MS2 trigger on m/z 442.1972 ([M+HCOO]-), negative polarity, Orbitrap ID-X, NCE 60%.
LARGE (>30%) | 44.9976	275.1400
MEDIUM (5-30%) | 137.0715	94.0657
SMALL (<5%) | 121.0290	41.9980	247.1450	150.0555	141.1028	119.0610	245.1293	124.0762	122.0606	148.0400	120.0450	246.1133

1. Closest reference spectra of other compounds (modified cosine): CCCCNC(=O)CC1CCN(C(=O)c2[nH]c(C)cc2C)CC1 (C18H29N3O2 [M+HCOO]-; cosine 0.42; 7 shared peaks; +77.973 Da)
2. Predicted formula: C22H27N3O4
3. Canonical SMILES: Cc1cc(C)c(C(=O)N2CCC(CC(=O)NCc3ccc4c(c3)OCO4)CC2)[nH]1
4. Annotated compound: N-[(2H-1,3-BENZODIOXOL-5-YL)METHYL]-2-[1-(3,5-DIMETHYL-1H-PYRROLE-2-CARBONYL)PIPERIDIN-4-YL]ACETAMIDE
